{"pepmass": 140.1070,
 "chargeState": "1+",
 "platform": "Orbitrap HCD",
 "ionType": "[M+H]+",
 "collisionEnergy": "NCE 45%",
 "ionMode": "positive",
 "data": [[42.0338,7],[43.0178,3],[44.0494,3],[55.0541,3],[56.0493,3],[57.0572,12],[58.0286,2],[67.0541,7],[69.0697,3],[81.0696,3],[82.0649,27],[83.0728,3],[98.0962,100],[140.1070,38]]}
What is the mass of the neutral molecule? 139.0997. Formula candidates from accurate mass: C8H13NO (+0.1 ppm). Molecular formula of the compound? C8H13NO. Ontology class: Alkaloids and derivatives > Tropane alkaloids. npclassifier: Alkaloids > Lysine alkaloids > Piperidine alkaloids. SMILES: CN1C2CCC1CC(=O)C2. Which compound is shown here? (1R,5S)-8-methyl-8-azabicyclo[3.2.1]octan-3-one. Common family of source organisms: Solanaceae.
